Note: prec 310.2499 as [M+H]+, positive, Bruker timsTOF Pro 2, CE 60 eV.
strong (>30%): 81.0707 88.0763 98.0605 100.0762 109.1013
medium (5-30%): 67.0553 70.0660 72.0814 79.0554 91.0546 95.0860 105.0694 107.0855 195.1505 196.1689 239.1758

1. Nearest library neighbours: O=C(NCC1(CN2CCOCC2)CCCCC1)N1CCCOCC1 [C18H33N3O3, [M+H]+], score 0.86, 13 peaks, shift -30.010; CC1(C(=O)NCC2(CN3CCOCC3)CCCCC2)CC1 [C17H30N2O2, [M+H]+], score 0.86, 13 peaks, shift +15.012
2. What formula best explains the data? C17H31N3O2
3. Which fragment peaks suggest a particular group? 100.0762 = methylene-morpholinium
4. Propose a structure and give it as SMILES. CN(C(=O)NCC1(CN2CCOCC2)CCCCC1)C1CC1
